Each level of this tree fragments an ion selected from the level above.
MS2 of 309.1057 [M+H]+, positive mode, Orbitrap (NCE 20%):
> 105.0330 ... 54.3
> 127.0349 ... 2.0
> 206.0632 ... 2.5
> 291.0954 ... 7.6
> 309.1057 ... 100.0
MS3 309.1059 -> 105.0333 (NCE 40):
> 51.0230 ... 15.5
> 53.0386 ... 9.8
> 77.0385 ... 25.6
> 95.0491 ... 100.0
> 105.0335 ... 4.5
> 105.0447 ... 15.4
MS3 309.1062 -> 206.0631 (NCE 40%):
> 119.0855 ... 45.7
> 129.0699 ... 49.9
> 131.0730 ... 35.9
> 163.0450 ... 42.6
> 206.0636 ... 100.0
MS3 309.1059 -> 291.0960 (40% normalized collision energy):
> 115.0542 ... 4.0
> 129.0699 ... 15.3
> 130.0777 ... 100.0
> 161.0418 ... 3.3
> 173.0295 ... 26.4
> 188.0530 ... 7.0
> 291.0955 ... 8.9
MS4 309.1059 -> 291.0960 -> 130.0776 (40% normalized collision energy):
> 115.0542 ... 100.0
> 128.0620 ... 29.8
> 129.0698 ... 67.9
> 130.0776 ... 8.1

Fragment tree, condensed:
C18H17N2OS+ -(C11H12N2S)-> C7H5O+
C18H17N2OS+ -(H2O)-> C18H15N2S+
Candidate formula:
C18H16N2OS
Molecular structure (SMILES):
Cc1ccc(-c2csc(NC(=O)c3ccccc3)n2)c(C)c1
Can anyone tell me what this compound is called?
INH1
